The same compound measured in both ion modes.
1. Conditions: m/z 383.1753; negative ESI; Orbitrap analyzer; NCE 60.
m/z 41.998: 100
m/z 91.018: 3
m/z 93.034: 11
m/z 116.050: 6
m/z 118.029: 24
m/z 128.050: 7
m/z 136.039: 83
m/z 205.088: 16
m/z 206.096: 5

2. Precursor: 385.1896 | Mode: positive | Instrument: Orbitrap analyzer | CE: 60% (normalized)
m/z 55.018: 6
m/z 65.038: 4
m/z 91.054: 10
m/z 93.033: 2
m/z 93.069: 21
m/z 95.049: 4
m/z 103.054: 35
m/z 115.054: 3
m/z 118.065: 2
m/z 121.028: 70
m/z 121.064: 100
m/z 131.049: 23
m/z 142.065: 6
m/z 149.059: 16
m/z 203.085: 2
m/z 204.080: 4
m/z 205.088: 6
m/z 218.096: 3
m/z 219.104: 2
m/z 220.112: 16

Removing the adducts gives 384.1826 from 383.1753 as [M-H]-, 384.1823 from 385.1896 as [M+H]+.
Molecular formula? C25H24N2O2
Main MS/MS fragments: from the [M+H]+ precursor, 131.049 C9H7O+; 121.064 C8H9O+; 121.028 C7H5O2+; 103.054 C8H7+; 93.069 C7H9+
Enter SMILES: CCOc1ccccc1C(=O)NCC(c1ccccc1)c1c[nH]c2ccccc12
